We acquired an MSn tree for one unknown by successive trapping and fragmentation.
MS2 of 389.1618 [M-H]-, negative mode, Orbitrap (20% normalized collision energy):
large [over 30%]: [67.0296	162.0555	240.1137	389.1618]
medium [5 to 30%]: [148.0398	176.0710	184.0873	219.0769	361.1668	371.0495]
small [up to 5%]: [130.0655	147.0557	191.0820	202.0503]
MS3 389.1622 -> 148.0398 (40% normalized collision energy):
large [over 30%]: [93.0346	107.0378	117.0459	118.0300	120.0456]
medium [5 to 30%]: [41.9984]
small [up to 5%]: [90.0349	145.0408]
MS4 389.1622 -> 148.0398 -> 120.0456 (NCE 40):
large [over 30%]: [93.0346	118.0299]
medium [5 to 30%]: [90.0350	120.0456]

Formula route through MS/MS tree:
C22H21N4O3- -(C14H15N3O)-> C8H6NO2- -(CO)-> C7H6NO-
1. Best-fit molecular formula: C22H22N4O3
2. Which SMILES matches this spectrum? CC1Oc2ccccc2N(CC(=O)NCc2ccccc2Cn2ccnc2)C1=O
